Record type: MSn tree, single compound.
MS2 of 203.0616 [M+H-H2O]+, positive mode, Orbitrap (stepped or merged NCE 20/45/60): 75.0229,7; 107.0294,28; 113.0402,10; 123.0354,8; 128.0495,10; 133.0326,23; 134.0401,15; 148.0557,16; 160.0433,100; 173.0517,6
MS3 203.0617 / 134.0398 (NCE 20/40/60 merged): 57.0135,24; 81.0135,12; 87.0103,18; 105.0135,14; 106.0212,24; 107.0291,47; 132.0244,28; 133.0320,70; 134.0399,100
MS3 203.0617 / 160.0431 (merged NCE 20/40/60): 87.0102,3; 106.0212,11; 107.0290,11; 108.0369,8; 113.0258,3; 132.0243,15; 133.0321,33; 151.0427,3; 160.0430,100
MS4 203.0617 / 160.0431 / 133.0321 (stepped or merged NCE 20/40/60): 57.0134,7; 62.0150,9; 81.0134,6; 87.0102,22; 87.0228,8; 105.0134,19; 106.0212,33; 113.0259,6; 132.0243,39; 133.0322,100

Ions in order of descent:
C11H8FN2O+, minus C2H3O gives C9H5FN2+, minus CHN gives C8H4FN+
{"formula": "C11H9FN2O2", "smiles": "Cc1cc(C(=O)O)nn1-c1cccc(F)c1"}
